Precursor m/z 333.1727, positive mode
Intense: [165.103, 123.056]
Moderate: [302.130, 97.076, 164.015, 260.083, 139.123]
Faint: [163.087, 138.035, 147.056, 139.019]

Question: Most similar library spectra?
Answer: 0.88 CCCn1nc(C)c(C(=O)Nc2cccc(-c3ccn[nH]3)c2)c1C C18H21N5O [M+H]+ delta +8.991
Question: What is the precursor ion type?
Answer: [M+H]+
Question: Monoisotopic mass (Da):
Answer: 332.1649
Question: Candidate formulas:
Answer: C17H21FN4O2 (+1.7 ppm), C16H25FO6 (+5.7 ppm), C12H19F3N8 (-9.2 ppm), C15H29N2O2PS (-10.0 ppm); 42 CHNOPSFCl formulas within 10 ppm
Question: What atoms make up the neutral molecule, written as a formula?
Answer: C17H21FN4O2
Question: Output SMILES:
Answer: CCCn1nc(C)c(C(=O)Nc2ccc(F)c(C(=O)NC)c2)c1C
Question: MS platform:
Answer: Bruker timsTOF Pro 2
Question: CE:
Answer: 40 eV
Question: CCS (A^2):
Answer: 175.1
